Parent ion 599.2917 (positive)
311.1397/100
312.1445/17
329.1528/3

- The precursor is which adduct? [2M+Na]+
- Which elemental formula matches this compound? C13H24N2O3S
- Main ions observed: 311.1397 C13H24N2NaO3S+
- Instrument: Bruker timsTOF Pro 2
- Which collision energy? 20 eV
- CCS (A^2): 241.5
